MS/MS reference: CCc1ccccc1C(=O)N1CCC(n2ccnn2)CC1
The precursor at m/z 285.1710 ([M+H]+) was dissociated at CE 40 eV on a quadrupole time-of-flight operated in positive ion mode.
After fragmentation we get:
77.040:51 79.055:98 91.055:59 103.055:88 105.071:462 115.055:101 133.066:999
CCS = 165.8
